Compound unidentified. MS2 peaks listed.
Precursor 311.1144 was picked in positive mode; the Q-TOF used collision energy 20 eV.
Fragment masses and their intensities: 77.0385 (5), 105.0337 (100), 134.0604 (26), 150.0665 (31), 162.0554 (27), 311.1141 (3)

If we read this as [M+H]+, the neutral should be 311.1144 - 1.0073 = 310.1071 Da.
The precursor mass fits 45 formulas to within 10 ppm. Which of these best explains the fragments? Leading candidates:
C9H14N10OS -0.5 ppm, 100%
C16H14N4O3 +1.7 ppm, 100%
C13H15FN4O4 -2.0 ppm, 100%
C14H19N2O4P -3.6 ppm, 100%
C15H19ClN2O3 -4.2 ppm, 100%
Fragment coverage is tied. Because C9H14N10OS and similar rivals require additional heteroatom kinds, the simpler C16H14N4O3 is chosen (+1.7 ppm; RDBE 12).
Proposed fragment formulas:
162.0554 C9H8NO2+, loss of C7H7N3O
150.0665 C7H8N3O+, loss of C9H7NO2
134.0604 C8H8NO+, loss of C8H7N3O2
105.0337 C7H5O+, loss of C9H10N4O2; benzoyl
77.0385 C6H5+, loss of C10H10N4O3; phenyl
Substructures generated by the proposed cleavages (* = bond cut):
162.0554 *C(=O)CNC(=O)c1ccccc1
150.0665 *Nc1cnc2onc(C)c2c1
134.0604 *CNC(=O)c1ccccc1
105.0337 *C(=O)c1ccccc1
Compound: N-{3-methyl-[1,2]oxazolo[5,4-b]pyridin-5-yl}-2-(phenylformamido)acetamide. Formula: C16H14N4O3. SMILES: Cc1noc2ncc(NC(=O)CNC(=O)c3ccccc3)cc12.
